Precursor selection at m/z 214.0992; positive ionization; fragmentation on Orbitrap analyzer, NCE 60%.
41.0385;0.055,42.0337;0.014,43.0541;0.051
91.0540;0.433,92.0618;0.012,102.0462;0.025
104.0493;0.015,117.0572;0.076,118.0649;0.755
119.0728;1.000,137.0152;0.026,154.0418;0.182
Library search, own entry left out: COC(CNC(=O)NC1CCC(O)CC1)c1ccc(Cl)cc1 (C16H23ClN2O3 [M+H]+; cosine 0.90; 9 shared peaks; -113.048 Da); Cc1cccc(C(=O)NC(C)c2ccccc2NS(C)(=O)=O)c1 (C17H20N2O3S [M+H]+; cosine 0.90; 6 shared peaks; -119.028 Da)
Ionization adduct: [M+H]+
Formula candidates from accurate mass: C10H16NO2P (+0.3 ppm), C11H16ClNO (-0.6 ppm), C9H12FN3O2 (+2.7 ppm); 4 CHNOPSFCl formulas within 5 ppm
Neutral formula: C11H16ClNO
Report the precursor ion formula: C11H17ClNO+
Which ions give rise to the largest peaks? 154.0418 C8H9ClN+; 119.0728 C8H9N+; 118.0649 C8H8N+; 117.0572 C8H7N+; 91.0540 C7H7+
Likely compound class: Benzenoids > Benzene and substituted derivatives > Halobenzenes
Which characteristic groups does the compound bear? alcohol, secondary amine, benzene ring, aryl chloride
Molecular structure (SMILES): C(NC(C)C)C(O)c1ccccc1Cl
Compound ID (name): Clorprenaline
